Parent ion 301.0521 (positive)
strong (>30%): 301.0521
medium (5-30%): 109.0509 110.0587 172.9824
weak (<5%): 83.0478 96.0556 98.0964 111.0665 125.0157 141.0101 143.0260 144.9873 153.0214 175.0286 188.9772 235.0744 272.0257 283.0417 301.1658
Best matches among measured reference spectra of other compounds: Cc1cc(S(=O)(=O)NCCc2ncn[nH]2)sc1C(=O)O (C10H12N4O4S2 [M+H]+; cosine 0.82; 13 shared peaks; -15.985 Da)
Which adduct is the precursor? [M+H]+
Candidate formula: C11H13ClN4O2S
Rings/DBs: 7
List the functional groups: sulfonamide, benzene ring, aryl chloride
Identify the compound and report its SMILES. Cc1ccc(Cl)cc1S(=O)(=O)NCCc1ncn[nH]1
MS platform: Orbitrap ID-X
CE: NCE 20%
